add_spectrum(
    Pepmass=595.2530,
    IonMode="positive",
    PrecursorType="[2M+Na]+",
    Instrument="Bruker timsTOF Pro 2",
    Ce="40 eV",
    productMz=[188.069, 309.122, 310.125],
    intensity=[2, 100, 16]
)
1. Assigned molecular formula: C16H18N2O3
2. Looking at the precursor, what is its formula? C32H36N4NaO6+
3. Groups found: amide; benzene ring
4. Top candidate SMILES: Cc1cc(C)c(C(=O)NCc2ccc3c(c2)OCCO3)[nH]1
5. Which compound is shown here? N-[(2,3-dihydro-1,4-benzodioxin-6-yl)methyl]-3,5-dimethyl-1H-pyrrole-2-carboxamide
